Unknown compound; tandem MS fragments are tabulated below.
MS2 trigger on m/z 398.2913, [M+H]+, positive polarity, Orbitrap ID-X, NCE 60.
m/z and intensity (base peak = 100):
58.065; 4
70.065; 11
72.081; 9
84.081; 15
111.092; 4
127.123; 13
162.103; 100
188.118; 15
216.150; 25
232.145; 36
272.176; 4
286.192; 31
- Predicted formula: C23H35N5O
- Best-matching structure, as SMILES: C(C#CCN1CCN(CC)CC1)OC1CCN(c2ncnc3c2CCCC3)CC1
